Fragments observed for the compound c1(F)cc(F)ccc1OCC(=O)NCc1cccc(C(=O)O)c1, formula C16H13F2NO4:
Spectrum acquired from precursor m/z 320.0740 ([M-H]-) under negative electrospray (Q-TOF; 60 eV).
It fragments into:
mass:
89.004,109.010,111.025,116.014,128.031,129.015,136.020,138.036
relative abundance:
0.36,0.27,0.16,0.07,0.10,1.00,0.29,0.32
ann:
C6HO-,C6H2FO-,C6H4FO-,-,-,C6H3F2O-,C7H3FNO-,C7H5FNO-
Collision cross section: 170.6
